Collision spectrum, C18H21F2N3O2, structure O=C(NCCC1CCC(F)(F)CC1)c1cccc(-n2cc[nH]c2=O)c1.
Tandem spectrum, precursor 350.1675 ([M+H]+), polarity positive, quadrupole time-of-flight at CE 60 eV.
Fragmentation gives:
minor (below 5%):
77.0397 78.0335 79.0548 85.0455 91.0549
intermediate (5-30%):
89.0388 104.0496 131.0618 132.0450 187.0511
dominant (above 30% of base peak):
116.0500 159.0563
CCS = 187.2
